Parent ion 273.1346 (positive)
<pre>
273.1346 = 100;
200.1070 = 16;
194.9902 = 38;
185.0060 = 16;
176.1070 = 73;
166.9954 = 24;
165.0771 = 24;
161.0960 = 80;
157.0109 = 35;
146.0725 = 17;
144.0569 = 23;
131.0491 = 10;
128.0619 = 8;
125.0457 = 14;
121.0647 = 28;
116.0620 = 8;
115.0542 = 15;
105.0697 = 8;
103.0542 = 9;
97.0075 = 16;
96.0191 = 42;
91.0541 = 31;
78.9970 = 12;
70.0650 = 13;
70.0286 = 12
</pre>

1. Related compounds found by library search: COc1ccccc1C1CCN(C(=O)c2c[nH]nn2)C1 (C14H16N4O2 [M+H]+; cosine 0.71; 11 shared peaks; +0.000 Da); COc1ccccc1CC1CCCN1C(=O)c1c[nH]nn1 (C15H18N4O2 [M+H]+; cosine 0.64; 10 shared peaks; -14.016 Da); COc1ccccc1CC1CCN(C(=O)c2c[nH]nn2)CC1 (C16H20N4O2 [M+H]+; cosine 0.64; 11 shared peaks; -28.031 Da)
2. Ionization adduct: [M+H]+
3. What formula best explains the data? C14H16N4O2
4. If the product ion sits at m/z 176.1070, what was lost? C3H3N3O
5. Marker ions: 91.0541 = benzyl/tropylium, 70.0650 = pyrrolinium (proline/pyrrolidine immonium)
6. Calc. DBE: 9
7. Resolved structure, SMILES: n1[nH]ncc1C(=O)N1CCC(c2ccc(OC)cc2)C1
8. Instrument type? Orbitrap ID-X, MSn scans merged into one pseudo-MS2
9. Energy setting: NCE 15/20/40/60 merged
